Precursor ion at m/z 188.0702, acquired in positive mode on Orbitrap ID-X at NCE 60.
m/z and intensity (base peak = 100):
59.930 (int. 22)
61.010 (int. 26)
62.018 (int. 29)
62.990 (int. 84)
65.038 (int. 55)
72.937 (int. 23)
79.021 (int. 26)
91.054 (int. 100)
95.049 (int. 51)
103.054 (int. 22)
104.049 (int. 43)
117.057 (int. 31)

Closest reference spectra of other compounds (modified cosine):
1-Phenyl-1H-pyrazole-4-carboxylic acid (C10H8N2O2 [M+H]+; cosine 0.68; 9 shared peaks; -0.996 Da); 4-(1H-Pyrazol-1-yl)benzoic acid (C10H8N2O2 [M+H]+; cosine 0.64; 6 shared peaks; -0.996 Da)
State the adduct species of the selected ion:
[M+H-H2O]+
Theoretical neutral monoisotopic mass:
205.0739
Candidate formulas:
C9H13F2NS (-0.9 ppm), C11H11NO3 (-2.0 ppm), C6H12ClN5O (+2.2 ppm), C5H12N5O2P (+3.1 ppm), C6H11F4NO2 (+4.4 ppm)
Write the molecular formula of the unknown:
C11H11NO3
Key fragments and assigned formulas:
117.057 C8H7N+; 104.049 C7H6N+; 95.049 C6H7O+
Which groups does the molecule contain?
carboxylic acid, lactam, benzene ring
Enter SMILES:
O=C(O)c1cccc(N2CCCC2=O)c1
Compound:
3-(2-oxopyrrolidin-1-yl)benzoic acid
